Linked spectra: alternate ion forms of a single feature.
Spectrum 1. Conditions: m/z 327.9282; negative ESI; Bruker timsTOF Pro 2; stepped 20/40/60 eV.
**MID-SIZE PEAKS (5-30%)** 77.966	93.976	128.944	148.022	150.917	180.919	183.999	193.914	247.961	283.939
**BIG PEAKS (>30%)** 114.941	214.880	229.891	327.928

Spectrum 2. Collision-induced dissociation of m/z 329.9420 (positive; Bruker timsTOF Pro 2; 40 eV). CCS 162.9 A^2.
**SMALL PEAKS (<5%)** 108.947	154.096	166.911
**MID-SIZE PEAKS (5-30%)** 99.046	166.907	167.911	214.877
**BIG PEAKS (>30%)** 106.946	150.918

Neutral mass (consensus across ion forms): 328.9355 from 327.9282 as [M-H]-, 328.9347 from 329.9420 as [M+H]+
{"formula": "C9H9Cl2NO4S2", "fragments": "from the [M-H]- precursor, 283.939 C8H8Cl2NO2S2-, 229.891 C4H2Cl2NO2S2-, 214.880 C4HCl2O2S2-, 193.914 C4HClNO2S2-, 114.941 C4ClS-", "smiles": "O=C(O)C1CC(NS(=O)(=O)c2cc(Cl)sc2Cl)C1", "name": "3-(2,5-dichlorothiophene-3-sulfonamido)cyclobutane-1-carboxylic acid"}
